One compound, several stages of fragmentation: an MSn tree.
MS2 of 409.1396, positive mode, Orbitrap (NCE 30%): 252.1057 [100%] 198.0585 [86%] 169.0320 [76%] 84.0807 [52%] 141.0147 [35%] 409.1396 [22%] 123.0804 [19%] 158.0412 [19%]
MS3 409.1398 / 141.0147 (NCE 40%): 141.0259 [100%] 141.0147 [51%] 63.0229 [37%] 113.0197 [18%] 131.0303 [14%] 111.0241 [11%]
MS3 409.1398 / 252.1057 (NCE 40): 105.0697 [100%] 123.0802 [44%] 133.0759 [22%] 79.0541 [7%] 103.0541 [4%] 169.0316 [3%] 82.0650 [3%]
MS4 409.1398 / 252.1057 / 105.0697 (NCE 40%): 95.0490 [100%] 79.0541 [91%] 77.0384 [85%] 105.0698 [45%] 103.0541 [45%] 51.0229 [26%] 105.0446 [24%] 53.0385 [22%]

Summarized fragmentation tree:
C20H23F2N2O3S+, minus C13H20N2O2S gives C7H3F2O+
C20H23F2N2O3S+, minus C7H5F2NO gives C13H18NO2S+, minus C5H9NO2S gives C8H9+
Question: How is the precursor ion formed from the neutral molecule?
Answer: [M+H]+
Question: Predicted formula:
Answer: C20H22F2N2O3S
Question: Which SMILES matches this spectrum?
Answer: N(CC1CCCN1S(=O)(=O)c1cc(C)ccc1C)C(=O)c1c(F)cccc1F
